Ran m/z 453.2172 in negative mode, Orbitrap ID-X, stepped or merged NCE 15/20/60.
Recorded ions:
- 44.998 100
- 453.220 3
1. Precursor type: [M+HCOO]-
2. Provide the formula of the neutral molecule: C20H32N4O3S
3. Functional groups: amide, sulfonamide, piperidine, imidazole
4. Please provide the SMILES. C1CC(C(=O)NCCC2=CCCCC2)CCN1S(=O)(=O)c1cn(C(C)C)cn1
5. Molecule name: N-[2-(CYCLOHEX-1-EN-1-YL)ETHYL]-1-{[1-(PROPAN-2-YL)-1H-IMIDAZOL-4-YL]SULFONYL}PIPERIDINE-4-CARBOXAMIDE
